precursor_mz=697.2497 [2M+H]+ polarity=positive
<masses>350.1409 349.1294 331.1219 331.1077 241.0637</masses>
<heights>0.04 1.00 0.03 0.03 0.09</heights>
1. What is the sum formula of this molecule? C19H16N4O3
2. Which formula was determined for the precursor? C38H33N8O6+
3. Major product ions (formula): 349.1294 C19H17N4O3+
4. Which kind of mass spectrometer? Bruker timsTOF Pro 2
5. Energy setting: 40 eV
6. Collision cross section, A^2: 234.1
